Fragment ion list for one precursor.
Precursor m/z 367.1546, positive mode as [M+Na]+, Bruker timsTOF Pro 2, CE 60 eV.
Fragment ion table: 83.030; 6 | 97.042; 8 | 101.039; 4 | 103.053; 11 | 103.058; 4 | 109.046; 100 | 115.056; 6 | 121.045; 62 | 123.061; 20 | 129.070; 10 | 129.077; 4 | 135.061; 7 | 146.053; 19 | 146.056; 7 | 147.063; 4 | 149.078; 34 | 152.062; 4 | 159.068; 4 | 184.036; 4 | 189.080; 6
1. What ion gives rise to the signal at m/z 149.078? C10H10F+
2. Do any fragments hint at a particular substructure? 109.046 = fluorobenzyl
3. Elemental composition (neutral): C18H21FN4O2
4. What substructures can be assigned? lactam, benzene ring, aryl fluoride
5. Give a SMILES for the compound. O=C1CCCN1Cc1cn(C2(c3ccc(F)cc3)CCOCC2)nn1
